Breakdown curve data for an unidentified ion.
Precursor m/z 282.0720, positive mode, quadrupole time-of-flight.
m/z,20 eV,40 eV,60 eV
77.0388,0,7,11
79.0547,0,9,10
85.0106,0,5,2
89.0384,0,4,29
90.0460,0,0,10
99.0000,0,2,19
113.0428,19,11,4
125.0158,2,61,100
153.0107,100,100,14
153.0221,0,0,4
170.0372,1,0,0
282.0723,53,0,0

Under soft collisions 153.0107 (C8H6ClO+) leads; under hard collisions 125.0158 (C7H6Cl+) leads.
Question: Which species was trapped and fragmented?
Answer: [M+H-H2O]+
Question: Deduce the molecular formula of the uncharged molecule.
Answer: C14H18ClNO2S
Question: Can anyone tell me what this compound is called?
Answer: 3-chloro-N-[(4-hydroxythian-4-yl)methyl]-4-methylbenzamide
Question: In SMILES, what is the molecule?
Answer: Cc1ccc(C(=O)NCC2(O)CCSCC2)cc1Cl
